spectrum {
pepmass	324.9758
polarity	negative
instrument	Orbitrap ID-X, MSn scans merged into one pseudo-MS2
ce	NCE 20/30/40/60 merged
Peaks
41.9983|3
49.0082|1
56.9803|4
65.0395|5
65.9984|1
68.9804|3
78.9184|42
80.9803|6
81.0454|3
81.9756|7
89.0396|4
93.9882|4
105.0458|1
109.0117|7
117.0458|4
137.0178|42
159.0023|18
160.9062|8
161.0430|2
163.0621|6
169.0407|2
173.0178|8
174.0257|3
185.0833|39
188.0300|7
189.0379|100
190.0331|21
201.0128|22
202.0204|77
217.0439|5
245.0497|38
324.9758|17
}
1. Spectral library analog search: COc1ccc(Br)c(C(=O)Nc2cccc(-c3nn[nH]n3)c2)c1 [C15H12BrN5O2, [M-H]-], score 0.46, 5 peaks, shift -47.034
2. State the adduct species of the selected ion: [M-H]-
3. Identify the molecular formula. C11H11BrN4OS
4. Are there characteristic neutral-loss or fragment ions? 78.9184 = bromide; 41.9983 = cyanate
5. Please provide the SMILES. c1(C(=O)NN=C(C)c2ccc(Br)s2)cc(C)[nH]n1
